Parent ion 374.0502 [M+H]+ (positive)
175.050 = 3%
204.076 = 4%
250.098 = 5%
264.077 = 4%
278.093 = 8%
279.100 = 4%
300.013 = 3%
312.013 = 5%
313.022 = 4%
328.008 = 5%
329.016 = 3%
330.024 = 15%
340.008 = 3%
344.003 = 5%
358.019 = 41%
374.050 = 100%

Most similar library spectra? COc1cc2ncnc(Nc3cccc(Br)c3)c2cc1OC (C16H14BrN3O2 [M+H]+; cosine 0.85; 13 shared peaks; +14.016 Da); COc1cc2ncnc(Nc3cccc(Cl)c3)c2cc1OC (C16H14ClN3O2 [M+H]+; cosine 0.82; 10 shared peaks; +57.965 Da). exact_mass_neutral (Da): 373.0426. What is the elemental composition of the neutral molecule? C17H16BrN3O2. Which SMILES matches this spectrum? c1(N(C)c2cccc(Br)c2)ncnc2cc(OC)c(OC)cc12. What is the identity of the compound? EBE-A22. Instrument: Orbitrap ID-X. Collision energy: stepped or merged NCE 20/60.
